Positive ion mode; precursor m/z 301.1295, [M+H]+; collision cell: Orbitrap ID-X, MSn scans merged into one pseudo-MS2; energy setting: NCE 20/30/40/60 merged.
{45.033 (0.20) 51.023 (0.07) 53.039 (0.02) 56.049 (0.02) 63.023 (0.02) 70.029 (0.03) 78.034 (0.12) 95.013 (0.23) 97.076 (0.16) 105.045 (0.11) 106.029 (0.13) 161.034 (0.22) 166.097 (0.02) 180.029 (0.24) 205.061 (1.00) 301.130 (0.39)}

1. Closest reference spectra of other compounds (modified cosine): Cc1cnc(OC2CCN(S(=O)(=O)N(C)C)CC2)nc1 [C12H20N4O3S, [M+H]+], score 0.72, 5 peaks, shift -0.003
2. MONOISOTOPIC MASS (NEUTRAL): 300.1222
3. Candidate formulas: C15H16N4O3 (-0.1 ppm), C13H18F2N4S (+0.7 ppm), C15H24O2S2 (+1.5 ppm), C10H19F3N4OS (-3.1 ppm); 18 CHNOPSFCl formulas within 5 ppm
4. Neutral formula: C15H16N4O3
5. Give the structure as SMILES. C(Cn1nc(C)cc1C)NC(=O)c1cc(-c2ccco2)on1
